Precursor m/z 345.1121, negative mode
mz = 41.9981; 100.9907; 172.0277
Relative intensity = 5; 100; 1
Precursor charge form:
[M-H]-
Formulas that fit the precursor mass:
C17H27ClOS2 (+0.6 ppm), C17H19ClN4O2 (-0.8 ppm), C11H20F2N2O8 (+1.7 ppm), C15H23FN2O2S2 (+2.5 ppm), C20H20F2OS (-2.6 ppm); 42 CHNOPSFCl formulas within 5 ppm
Which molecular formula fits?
C17H19ClN4O2
Major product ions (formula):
100.9907 C3H2ClN2-; 41.9981 CNO-
Inferred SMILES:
CC(=O)N1CCC(NC(=O)CCn2cc(Cl)cn2)c2ccccc21
MS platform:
Orbitrap ID-X
Which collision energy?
60% (normalized)
